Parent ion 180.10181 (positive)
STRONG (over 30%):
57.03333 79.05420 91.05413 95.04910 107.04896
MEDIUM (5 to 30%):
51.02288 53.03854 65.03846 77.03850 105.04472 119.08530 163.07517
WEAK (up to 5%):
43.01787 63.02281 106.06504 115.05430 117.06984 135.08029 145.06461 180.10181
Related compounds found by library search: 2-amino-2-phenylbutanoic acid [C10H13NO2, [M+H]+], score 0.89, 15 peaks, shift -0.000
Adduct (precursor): [M+H]+
Neutral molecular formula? C10H13NO2
Identify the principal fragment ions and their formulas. 163.07517 C10H11O2+; 119.08530 C9H11+; 115.05430 C9H7+; 91.05413 C7H7+; 79.05420 C6H7+; 77.03850 C6H5+; 57.03333 C3H5O+
2D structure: CC(C(=O)O)C(N)c1ccccc1
Instrument: Orbitrap ID-X, MSn scans merged into one pseudo-MS2
Energy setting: stepped or merged NCE 15/20/40/60
